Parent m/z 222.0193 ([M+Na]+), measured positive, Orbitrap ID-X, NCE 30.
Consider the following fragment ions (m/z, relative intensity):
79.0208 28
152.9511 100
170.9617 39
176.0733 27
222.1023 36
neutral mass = 199.0303
formula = C8H9NO3S
precursor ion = C8H9NNaO3S+
name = 2-(oxolan-2-yl)-1,3-thiazole-4-carboxylic acid
smiles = O=C(O)c1csc(C2CCCO2)n1
